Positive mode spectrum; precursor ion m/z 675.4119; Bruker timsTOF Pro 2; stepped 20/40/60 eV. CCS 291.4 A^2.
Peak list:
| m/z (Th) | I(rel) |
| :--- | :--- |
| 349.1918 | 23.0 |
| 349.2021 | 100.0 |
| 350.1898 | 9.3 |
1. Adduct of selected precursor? [2M+Na]+
2. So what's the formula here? C19H26N4O
